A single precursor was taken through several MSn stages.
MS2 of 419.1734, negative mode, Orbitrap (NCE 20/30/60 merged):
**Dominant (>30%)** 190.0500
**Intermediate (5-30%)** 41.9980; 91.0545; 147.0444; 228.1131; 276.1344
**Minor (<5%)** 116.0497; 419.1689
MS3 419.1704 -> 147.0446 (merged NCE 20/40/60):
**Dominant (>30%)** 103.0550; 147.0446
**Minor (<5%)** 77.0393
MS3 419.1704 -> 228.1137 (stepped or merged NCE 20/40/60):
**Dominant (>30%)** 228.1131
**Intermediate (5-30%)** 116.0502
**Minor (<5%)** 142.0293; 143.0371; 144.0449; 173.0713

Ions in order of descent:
C23H23N4O4- -(C14H16N4O2)-> C9H7O2-
C23H23N4O4- -(C10H9NO3)-> C13H14N3O-
1. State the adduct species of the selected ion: [M-H]-
2. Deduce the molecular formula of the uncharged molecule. C23H24N4O4
3. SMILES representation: O=C(O)C(Cc1ccccc1)NC(=O)N1CCN(C(=O)c2c[nH]c3ccccc23)CC1
